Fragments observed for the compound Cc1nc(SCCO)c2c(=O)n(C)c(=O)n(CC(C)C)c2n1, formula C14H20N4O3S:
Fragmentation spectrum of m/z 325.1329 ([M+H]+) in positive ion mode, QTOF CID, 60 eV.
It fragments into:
Strong (above 30% of base peak): 69.0085, 153.0126, 178.0257, 194.0027, 223.0290 | Medium (5-30%): 68.0132, 126.9966, 136.9989, 152.9756, 168.0235, 209.0671, 225.0407
Ion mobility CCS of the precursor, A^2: 173.7
